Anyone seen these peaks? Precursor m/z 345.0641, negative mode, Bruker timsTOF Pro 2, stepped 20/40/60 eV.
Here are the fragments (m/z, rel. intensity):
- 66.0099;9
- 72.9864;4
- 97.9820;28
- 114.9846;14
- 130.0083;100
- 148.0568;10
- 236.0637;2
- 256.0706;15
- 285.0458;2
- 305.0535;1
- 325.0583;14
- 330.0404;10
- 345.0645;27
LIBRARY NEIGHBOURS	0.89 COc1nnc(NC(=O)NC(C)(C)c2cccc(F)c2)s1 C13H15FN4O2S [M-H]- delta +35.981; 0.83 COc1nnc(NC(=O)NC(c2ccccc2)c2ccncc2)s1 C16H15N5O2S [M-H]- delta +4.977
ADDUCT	[M-H]-
CANDIDATE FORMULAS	C11H16F2O10 (+0.6 ppm), C13H13F3N4O2S (+0.7 ppm), C14H17F2N2O2PS (-0.8 ppm), C14H22Cl2F2OS (-6.6 ppm); 114 CHNOPSFCl formulas within 10 ppm
FORMULA	C13H13F3N4O2S
GROUPS	methoxy, urea, benzene ring, trifluoromethyl
SMILES	COc1nnc(NC(=O)NCc2ccccc2CC(F)(F)F)s1
